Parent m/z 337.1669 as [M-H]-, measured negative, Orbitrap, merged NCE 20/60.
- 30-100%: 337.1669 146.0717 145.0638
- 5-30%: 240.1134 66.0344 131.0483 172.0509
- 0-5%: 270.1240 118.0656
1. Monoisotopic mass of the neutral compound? 338.1743
2. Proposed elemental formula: C19H22N4O2
3. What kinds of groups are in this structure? amide, benzene ring, imidazole
4. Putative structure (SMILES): Cc1nc2ccc(NC(=O)CC3(n4cccc4)CCOCC3)cc2[nH]1
